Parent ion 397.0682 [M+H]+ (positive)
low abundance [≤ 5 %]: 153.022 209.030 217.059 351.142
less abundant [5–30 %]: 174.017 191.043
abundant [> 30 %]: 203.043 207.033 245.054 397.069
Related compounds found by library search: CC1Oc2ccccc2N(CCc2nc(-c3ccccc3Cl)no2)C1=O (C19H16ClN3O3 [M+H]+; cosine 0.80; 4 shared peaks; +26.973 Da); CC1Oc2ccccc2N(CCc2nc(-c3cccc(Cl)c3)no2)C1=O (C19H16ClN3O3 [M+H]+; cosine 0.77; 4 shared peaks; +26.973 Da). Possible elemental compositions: C17H12ClF3N4O2 (+2.1 ppm), C12H13Cl2F3N8 (+4.3 ppm), C15H20ClF2N2O2PS (-7.7 ppm); 230 CHNOPSFCl formulas within 10 ppm. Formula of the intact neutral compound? C17H12ClF3N4O2. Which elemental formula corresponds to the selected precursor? C17H13ClF3N4O2+. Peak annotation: 174.017 C7H3F3NO+. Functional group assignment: amide, benzene ring, pyridine, trifluoromethyl, aryl chloride. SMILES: O=C(NCCc1nc(-c2ccc(Cl)cc2)no1)c1cncc(C(F)(F)F)c1. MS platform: Bruker timsTOF Pro 2. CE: 20 eV. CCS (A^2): 191.4.
